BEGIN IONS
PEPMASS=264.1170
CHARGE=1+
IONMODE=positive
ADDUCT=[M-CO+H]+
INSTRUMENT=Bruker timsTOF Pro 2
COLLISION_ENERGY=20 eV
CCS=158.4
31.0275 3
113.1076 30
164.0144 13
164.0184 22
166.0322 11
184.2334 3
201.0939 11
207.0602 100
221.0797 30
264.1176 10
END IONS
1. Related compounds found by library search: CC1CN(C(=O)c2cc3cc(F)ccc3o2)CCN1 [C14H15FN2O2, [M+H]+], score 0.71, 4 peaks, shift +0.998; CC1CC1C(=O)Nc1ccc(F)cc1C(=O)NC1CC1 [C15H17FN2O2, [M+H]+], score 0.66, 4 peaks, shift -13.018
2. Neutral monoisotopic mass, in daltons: 291.1041
3. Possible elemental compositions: C14H17N3O2S (+1.7 ppm), C7H20ClFN5O2P (+6.6 ppm), C16H15F2NO2 (-8.4 ppm); 36 CHNOPSFCl formulas within 10 ppm
4. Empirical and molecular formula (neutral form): C14H17N3O2S
5. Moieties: lactam; tertiary amine; piperazine; furan; thiazole
6. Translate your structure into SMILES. CCC1C(=O)NCCN1Cc1csc(-c2ccoc2)n1
7. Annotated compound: 3-ethyl-4-{[2-(furan-3-yl)-1,3-thiazol-4-yl]methyl}piperazin-2-one
